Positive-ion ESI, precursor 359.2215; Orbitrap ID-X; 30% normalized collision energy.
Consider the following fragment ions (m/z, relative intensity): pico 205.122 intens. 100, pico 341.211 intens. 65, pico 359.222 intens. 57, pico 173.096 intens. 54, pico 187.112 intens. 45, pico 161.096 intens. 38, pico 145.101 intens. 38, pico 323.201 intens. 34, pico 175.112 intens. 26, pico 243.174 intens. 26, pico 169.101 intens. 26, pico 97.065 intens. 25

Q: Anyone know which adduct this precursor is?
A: [M+H]+
Q: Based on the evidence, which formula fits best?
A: C22H30O4
Q: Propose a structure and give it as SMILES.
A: CC12CCC(=O)C=C1C=CC1C2CCC2(C)C1CCC2(O)CCC(=O)O
Q: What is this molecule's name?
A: Canrenoic acid
